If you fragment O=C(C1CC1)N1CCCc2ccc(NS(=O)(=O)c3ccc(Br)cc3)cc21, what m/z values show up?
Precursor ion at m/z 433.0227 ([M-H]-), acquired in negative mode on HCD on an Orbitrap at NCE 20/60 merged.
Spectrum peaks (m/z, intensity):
strong (>30%): 78.918 [Br-] 433.023 [C19H18BrN2O3S-]
medium (5-30%): 218.912 [C6H4BrO2S-] 215.119 [C13H15N2O-] 362.981 [C15H12BrN2O2S-] 147.092 [C9H11N2-] 301.034
weak (<5%): 364.996 [C15H14BrN2O2S-] 214.110 [C13H14N2O-] 67.019 [C4H3O-] 170.945 336.964 [C13H10BrN2O2S-]
